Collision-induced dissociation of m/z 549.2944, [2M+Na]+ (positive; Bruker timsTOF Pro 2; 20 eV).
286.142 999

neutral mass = 263.1521
formula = C15H21NO3
fragments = 286.142 C15H21NNaO3+
